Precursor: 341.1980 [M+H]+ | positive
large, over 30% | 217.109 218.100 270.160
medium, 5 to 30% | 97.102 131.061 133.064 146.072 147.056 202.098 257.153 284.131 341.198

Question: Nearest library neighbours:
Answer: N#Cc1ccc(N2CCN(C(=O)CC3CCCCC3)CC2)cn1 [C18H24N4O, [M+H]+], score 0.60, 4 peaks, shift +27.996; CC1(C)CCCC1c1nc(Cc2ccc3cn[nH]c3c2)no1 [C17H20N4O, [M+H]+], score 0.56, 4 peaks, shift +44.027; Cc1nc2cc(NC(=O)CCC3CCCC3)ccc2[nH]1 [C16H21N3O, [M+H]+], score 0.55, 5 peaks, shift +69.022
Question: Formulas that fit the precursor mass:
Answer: C19H24N4O2 (+2.3 ppm), C15H32O6S (-3.6 ppm), C16H28ClF3N2 (+4.2 ppm), C13H26F2N4O4 (-4.4 ppm), C14H24F4N4O (+6.2 ppm); 37 CHNOPSFCl formulas within 10 ppm
Question: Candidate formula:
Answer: C19H24N4O2
Question: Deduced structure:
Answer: CC(C)CC1CC1c1nc(-c2ccc(N3CCCNC3=O)cc2)no1
Question: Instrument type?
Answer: Bruker timsTOF Pro 2
Question: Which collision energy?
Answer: 40 eV
Question: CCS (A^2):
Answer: 198.1
